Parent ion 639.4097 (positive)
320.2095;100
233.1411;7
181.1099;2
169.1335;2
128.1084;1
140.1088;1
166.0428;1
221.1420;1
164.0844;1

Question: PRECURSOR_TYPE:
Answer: [2M+H]+
Question: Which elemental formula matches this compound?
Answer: C16H25N5O2
Question: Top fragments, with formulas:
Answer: 320.2095 C16H26N5O2+, 233.1411 C12H17N4O+
Question: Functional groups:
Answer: amide; tertiary amine; morpholine
Question: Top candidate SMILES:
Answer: Cc1nnc2n1CC(C(=O)NCC1(N3CCOCC3)CC1)CC2
Question: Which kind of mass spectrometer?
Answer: Bruker timsTOF Pro 2
Question: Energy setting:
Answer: 20/40/60 eV combined
Question: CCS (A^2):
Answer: 253.8
